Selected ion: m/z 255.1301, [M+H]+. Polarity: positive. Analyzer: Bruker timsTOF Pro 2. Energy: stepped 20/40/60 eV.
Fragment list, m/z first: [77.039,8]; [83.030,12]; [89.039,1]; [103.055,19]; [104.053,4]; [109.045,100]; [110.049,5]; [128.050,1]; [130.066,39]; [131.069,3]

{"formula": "C16H15FN2", "smiles": "CC(NCc1ccc(F)cc1)c1ccc(C#N)cc1"}
